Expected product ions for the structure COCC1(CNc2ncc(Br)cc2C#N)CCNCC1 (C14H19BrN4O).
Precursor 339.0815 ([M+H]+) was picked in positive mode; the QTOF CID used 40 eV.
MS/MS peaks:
M/Z  INTENSITY
77.039  26
79.055  36
81.071  75
82.066  102
85.065  23
91.055  23
94.066  25
95.073  29
98.097  38
108.081  27
110.097  435
142.123  1000
155.945  32
182.956  76
209.966  927
249.998  24
290.030  40
307.056  312
